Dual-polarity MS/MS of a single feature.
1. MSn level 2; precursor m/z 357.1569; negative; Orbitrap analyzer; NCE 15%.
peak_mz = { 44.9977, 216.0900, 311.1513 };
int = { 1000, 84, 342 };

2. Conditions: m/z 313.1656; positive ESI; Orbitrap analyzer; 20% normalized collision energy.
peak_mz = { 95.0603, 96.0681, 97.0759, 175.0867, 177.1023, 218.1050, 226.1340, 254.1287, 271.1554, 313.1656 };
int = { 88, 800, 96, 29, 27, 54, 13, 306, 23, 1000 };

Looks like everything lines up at 312.1587 from 357.1569 as [M+HCOO]-, 312.1583 from 313.1656 as [M+H]+ neutral.
{"formula": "C17H20N4O2", "fragments": "from the [M+H]+ precursor, 254.1287 C15H16N3O+; 218.1050 C12H14N2O2+; 97.0759 C5H9N2+; 96.0681 C5H8N2+; 95.0603 C5H7N2+", "smiles": "CC(=O)Nc1c(OCc2cncn2C)n(C)c2c(C)cccc12"}
